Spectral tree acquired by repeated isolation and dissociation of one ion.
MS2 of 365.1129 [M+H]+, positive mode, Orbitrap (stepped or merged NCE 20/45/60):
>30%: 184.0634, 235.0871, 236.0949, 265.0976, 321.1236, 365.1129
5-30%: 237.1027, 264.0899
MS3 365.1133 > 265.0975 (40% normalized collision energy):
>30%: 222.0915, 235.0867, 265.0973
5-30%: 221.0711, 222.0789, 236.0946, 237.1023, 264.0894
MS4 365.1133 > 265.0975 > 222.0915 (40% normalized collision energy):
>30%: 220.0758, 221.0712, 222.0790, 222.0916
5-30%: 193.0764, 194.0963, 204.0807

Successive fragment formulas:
C20H17N2O5+ -(C4H4O3)-> C16H13N2O2+ -(CHNO)-> C15H12NO+
Proposed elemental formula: C20H16N2O5. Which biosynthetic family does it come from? Alkaloids / Tryptophan alkaloids. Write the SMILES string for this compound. CCC1(O)C(=O)OCc2c1cc1n(c2=O)Cc2cc3cc(O)ccc3nc2-1. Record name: 10-Hydroxycamptothecin. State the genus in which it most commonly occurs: Camptotheca.
